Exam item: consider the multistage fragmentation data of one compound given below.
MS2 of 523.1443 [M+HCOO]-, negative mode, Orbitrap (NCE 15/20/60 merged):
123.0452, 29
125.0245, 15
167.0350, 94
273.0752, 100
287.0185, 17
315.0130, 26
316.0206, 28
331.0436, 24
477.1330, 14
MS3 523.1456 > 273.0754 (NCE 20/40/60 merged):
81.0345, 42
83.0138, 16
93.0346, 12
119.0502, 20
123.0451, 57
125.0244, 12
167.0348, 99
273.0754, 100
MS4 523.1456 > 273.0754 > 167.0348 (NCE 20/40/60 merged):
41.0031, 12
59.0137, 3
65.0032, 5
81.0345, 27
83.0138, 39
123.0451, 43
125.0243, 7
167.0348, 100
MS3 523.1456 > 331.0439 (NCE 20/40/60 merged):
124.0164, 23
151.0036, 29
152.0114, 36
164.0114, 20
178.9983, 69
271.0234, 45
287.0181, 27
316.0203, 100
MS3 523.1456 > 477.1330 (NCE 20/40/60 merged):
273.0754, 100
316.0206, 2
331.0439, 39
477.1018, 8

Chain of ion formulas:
C24H27O13- -(C9H14O8)-> C15H13O5- -(C7H6O)-> C8H7O4-
C24H27O13- -(C8H16O5)-> C16H11O8-
FORMULA: C23H26O11
CLASS: Phenylpropanoids and polyketides > Flavonoids > Flavonoid glycosides
NP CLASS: Shikimates and Phenylpropanoids; Flavonoids
NAME: 1-[2-(6-O-Acetyl-beta-D-glucopyranosyloxy)-4,6-dihydroxyphenyl]-3-(4-hydroxyphenyl)-1-propanone
SMILES: CC(=O)OCC1OC(Oc2cc(O)cc(O)c2C(=O)CCc2ccc(O)cc2)C(O)C(O)C1O
